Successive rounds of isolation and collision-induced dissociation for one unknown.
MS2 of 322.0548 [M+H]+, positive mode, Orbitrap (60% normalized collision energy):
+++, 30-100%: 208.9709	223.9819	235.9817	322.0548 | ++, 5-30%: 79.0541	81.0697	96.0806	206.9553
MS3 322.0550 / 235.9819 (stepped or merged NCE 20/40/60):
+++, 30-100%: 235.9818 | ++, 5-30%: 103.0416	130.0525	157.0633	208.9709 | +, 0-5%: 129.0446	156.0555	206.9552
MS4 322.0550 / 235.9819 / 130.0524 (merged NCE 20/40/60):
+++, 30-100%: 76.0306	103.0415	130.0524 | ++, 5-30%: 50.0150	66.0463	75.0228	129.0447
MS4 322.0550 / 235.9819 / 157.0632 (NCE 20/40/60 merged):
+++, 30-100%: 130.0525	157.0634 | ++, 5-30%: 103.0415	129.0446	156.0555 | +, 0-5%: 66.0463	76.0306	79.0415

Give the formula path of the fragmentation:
C14H17BrN3O+, minus C5H10O gives C9H7BrN3+, minus CHBrN gives C8H6N2+
C14H17BrN3O+, minus C5H10O gives C9H7BrN3+, minus Br gives C9H7N3+
Composition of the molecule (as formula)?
C14H16BrN3O
Proposed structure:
OCC1CCCN(c2ncnc3ccc(Br)cc23)C1
